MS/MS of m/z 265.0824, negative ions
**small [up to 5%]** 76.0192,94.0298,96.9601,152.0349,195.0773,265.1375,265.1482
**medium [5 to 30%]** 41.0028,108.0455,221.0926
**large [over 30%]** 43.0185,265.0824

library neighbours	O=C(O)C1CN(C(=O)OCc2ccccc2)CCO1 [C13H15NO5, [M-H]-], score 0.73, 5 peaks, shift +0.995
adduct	[M-H]-
formula	C12H14N2O5
neutral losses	CO2 (carbon dioxide) to 221.0926
smiles	COc1ccc(C(=O)N2CCOC(C(=O)O)C2)cn1
instrument	Orbitrap ID-X, MSn scans merged into one pseudo-MS2
collision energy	stepped or merged NCE 20/30/40/60
